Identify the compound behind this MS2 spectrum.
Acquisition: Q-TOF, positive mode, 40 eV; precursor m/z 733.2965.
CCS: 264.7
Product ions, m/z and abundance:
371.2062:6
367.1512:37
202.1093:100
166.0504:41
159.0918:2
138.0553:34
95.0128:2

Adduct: [2M+H]+
Formula: C18H18N6O3
Smiles: CC(NC(=O)c1ccco1)C(=O)Nc1cccc(-c2nnnn2C2CC2)c1
